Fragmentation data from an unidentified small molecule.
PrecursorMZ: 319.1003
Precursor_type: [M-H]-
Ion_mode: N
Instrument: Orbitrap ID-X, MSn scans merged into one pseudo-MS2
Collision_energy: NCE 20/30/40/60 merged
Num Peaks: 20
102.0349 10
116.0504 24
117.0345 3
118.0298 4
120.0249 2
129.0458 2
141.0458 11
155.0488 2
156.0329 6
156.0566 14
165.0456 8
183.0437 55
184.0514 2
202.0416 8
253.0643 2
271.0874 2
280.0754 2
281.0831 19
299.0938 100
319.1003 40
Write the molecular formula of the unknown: C18H13FN4O. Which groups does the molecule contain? amide; nitrile; benzene ring; pyrazole; aryl fluoride. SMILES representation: Cc1c(C#N)cccc1C(=O)Nc1cn[nH]c1-c1ccccc1F.
